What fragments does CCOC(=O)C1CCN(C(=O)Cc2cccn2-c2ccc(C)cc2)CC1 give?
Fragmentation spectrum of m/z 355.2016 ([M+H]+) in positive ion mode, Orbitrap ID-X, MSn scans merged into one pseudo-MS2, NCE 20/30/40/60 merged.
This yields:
mz 53.0386; rel_int 31; ion C4H5+ | mz 55.0541; rel_int 99; ion C4H7+ | mz 56.0494; rel_int 114; ion C3H6N+ | mz 65.0385; rel_int 55; ion C5H5+ | mz 77.0384; rel_int 29; ion C6H5+ | mz 84.0806; rel_int 253; ion C5H10N+ | mz 91.0542; rel_int 65; ion C7H7+ | mz 94.0650; rel_int 33; ion C6H8N+ | mz 112.0755; rel_int 210; ion C6H10NO+ | mz 127.0541; rel_int 35; ion C10H7+ | mz 128.0619; rel_int 114 | mz 143.0853; rel_int 56 | mz 145.0647; rel_int 29 | mz 154.0650; rel_int 549; ion C11H8N+ | mz 155.0727; rel_int 366; ion C11H9N+ | mz 158.1174; rel_int 518; ion C8H16NO2+ | mz 168.0807; rel_int 37; ion C12H10N+ | mz 170.0963; rel_int 999; ion C12H12N+ | mz 198.0912; rel_int 77; ion C13H12NO+ | mz 355.2010; rel_int 650; ion C21H27N2O3+
